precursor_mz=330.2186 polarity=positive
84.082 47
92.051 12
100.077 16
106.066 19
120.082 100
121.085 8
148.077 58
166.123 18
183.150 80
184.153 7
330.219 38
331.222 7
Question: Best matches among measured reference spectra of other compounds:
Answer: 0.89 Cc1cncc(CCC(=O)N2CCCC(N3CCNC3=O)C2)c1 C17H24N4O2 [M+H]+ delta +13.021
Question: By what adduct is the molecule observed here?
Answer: [M+H]+
Question: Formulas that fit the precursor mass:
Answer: C11H29ClFN7O (+2.2 ppm), C9H28FN9OS (-2.5 ppm), C19H27N3O2 (+3.0 ppm); 19 CHNOPSFCl formulas within 10 ppm
Question: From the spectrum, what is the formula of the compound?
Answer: C19H27N3O2
Question: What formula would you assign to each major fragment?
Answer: 183.150 C10H19N2O+, 148.077 C9H10NO+, 120.082 C8H10N+, 106.066 C7H8N+, 84.082 C5H10N+
Question: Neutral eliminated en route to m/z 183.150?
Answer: C9H9NO
Question: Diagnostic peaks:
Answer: 84.082 = tetrahydropyridinium (piperidine type)
Question: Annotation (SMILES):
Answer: C1(N2CCCCC2=O)CCN(C(=O)CC(C)c2ccncc2)CC1
Question: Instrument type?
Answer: Bruker timsTOF Pro 2
Question: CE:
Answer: 40 eV
Question: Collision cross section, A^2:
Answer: 176.3
